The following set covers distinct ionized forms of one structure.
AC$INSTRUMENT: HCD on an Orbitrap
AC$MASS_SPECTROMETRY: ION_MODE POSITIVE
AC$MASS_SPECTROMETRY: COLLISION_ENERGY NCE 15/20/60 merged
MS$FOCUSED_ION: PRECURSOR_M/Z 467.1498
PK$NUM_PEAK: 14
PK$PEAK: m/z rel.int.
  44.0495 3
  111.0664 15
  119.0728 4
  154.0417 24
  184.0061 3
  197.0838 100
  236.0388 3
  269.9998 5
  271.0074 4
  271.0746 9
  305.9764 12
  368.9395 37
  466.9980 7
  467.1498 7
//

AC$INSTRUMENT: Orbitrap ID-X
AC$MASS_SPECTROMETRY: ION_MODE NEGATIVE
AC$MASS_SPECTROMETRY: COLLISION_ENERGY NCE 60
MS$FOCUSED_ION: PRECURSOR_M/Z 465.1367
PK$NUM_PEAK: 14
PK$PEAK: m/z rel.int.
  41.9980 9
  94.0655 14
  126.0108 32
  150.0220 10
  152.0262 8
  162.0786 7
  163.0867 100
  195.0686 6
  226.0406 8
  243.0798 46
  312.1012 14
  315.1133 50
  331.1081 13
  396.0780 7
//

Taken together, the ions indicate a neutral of 466.1425 from 467.1498 as [M+H]+; 466.1440 from 465.1367 as [M-H]-.
Neutral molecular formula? C21H27ClN4O4S. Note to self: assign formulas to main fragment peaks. from the [M+H]+ precursor, 271.0746 C11H15N2O4S+; 197.0838 C10H14ClN2+; 184.0061 C7H6NO3S+; 154.0417 C8H9ClN+; 119.0728 C8H9N+. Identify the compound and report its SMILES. Cc1[nH]c(C(=O)N2CCN(c3cccc(Cl)c3)CC2)c(C)c1S(=O)(=O)N1CCOCC1. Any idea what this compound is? 4-({5-[4-(3-CHLOROPHENYL)PIPERAZINE-1-CARBONYL]-2,4-DIMETHYL-1H-PYRROL-3-YL}SULFONYL)MORPHOLINE.
